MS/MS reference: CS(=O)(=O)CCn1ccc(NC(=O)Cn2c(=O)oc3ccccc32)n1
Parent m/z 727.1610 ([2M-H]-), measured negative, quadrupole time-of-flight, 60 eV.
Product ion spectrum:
106.0418 = 3
108.0203 = 100
120.0452 = 23
132.0449 = 3
148.0400 = 31
213.0785 = 5
